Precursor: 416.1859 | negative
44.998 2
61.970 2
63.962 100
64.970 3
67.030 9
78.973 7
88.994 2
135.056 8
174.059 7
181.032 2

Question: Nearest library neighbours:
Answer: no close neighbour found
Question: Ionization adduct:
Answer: [M+HCOO]-
Question: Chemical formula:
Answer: C17H29N3O4S
Question: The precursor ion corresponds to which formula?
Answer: C18H30N3O6S-
Question: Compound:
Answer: rac-N-[(1R,2R)-2-hydroxy-4-[(1H-pyrazol-1-yl)methyl]cyclopentyl]-1-(1-methoxycyclohexyl)methanesulfonamide
Question: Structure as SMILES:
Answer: COC1(CS(=O)(=O)NC2CC(Cn3cccn3)CC2O)CCCCC1
Question: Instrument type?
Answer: Orbitrap ID-X
Question: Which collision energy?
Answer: NCE 60%
